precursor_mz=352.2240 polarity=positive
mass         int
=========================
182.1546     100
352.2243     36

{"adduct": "[M+H]+", "candidate_formulas": "C18H29N3O4 (+2.6 ppm), C16H31F2N3OS (+3.2 ppm), C13H30ClN7O2 (+5.0 ppm), C23H29NO2 (-8.8 ppm); 26 CHNOPSFCl formulas within 10 ppm", "formula": "C18H29N3O4", "precursor_ion": "C18H30N3O4+", "fragments": "182.1546 C11H20NO+", "name": "3-{[5-(3-methoxyoxolan-3-yl)-1,3,4-oxadiazol-2-yl]methyl}-3-azaspiro[5.5]undecan-9-ol", "smiles": "COC1(c2nnc(CN3CCC4(CCC(O)CC4)CC3)o2)CCOC1", "instrument": "Bruker timsTOF Pro 2", "collision_energy": "20 eV", "ccs": "195.8"}
